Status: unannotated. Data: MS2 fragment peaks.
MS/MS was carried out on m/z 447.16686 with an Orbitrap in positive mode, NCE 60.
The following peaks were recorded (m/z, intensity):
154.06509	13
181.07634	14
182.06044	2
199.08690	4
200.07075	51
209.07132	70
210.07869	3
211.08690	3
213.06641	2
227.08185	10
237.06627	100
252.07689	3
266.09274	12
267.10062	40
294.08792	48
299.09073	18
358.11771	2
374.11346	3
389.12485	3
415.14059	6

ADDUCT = [M+H]+
NEUTRAL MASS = 446.1590
PRECURSOR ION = C24H23N4O5+
FRAGMENTS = 294.08792 C16H12N3O3+; 266.09274 C15H12N3O2+; 237.06627 C14H9N2O2+
FORMULA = C24H22N4O5
RDBE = 16
GROUPS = amide; methoxy; benzene ring; pyridine; pyrimidine
SMILES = COc1ccc(NC(=O)c2cnc3c(c2)c(=O)n(C)c(=O)n3-c2ccc(C)cc2)c(OC)c1
